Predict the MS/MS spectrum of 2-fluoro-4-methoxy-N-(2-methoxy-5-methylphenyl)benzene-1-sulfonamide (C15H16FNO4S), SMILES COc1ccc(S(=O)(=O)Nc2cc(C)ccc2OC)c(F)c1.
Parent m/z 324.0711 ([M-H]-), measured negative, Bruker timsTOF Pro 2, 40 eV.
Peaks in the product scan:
up to 5%: [244.080]
5 to 30%: [209.049,210.054,224.075]
over 30%: [125.041]
Collision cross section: 173.4
